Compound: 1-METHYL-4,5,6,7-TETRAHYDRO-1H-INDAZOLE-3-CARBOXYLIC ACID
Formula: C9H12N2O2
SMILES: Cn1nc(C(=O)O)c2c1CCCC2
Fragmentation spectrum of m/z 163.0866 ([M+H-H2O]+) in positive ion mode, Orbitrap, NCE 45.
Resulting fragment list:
163.0862,100.0
67.0538,67.9
42.0336,45.4
135.0549,34.2
68.0491,29.0
94.0647,27.8
45.0332,24.8
66.0334,19.3
95.0487,18.2
79.0539,12.4
93.0569,12.4
93.0444,11.3
